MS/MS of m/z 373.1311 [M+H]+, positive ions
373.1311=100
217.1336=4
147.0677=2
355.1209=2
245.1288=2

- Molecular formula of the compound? C20H21ClN2O3
- Structure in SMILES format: Cc1ccc(NC(=O)COc2ccc(Cl)cc2)cc1N1CCCCC1=O
- Which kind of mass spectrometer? Orbitrap ID-X
- Which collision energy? NCE 20
